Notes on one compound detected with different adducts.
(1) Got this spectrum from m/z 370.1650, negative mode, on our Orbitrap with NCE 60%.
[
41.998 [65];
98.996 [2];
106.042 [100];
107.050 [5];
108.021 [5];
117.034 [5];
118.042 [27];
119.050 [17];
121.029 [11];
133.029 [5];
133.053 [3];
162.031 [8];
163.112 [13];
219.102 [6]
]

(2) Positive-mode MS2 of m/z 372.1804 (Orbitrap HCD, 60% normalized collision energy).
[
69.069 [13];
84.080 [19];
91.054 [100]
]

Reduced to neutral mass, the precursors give 371.1723 from 370.1650 as [M-H]-, 371.1731 from 372.1804 as [M+H]+.
Assigned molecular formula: C21H25NO5. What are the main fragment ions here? from the [M-H]- precursor, 163.112 C11H15O-; 119.050 C8H7O-; 118.042 C8H6O-; 106.042 C7H6O-; 41.998 CNO-. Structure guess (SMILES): CC(C)(C)Oc1ccc(CC(NC(=O)OCc2ccccc2)C(=O)O)cc1. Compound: Z-TYR(TBU)-OH.
